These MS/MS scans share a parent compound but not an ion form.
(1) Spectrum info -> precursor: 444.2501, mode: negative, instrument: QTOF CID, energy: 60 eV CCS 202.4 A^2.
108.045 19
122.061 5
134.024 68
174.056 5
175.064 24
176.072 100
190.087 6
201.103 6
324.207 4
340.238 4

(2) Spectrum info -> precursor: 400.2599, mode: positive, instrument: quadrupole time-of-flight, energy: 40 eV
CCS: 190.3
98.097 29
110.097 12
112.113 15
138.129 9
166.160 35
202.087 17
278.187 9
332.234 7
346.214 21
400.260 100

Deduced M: 399.2519 from 444.2501 as [M+HCOO]-; 399.2526 from 400.2599 as [M+H]+.
{"formula": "C23H33N3O3", "fragments": "from the [M+HCOO]- precursor, 190.087 C11H12NO2-, 176.072 C10H10NO2-, 175.064 C10H9NO2-, 134.024 C7H4NO2-, 108.045 C6H6NO-", "smiles": "CC(NC(=O)COc1cccc(NC(=O)C2CC2)c1)C1CCCN(C2CCC2)C1"}
